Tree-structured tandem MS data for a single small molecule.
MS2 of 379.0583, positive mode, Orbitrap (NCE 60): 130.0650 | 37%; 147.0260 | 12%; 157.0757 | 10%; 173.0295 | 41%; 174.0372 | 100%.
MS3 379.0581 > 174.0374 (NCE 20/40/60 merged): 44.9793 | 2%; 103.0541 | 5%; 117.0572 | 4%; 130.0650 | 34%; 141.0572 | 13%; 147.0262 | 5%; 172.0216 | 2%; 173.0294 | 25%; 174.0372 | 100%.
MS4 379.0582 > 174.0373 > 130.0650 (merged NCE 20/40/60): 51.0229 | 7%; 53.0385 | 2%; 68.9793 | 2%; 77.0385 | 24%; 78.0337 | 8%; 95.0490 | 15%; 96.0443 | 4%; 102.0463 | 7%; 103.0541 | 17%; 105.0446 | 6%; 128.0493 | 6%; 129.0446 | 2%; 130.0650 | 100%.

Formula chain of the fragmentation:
C17H16FN2O3S2+ -(C7H8FNO3S)-> C10H8NS+ -(CS)-> C9H8N+
Question: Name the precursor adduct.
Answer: [M+H]+
Question: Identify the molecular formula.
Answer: C17H15FN2O3S2
Question: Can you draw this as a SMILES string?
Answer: COc1ccc(F)cc1S(=O)(=O)NCc1cccnc1-c1ccsc1
